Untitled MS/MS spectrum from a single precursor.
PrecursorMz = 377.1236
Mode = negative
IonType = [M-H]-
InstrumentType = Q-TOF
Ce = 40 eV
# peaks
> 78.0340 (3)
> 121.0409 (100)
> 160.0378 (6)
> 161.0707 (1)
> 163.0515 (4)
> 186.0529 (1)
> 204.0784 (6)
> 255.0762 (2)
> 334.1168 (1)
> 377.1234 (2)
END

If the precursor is [M-H]-, then M = 377.1236 + 1.0073 = 378.1309 Da.
Mass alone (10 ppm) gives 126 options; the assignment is C18H17F3N4O2, error +1.4 ppm, RDBE 11.
So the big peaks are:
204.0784 C10H10N3O2-, loss of C8H6F3N
163.0515 C8H7N2O2-, loss of C10H9F3N2
160.0378 C7H5F3N-, loss of C11H11N3O2
121.0409 C6H5N2O-, loss of C12H11F3N2O
Output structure NC(=O)c1ccc(C(=O)NC2CCN(c3ccccc3C(F)(F)F)C2)cn1, formula C18H17F3N4O2.
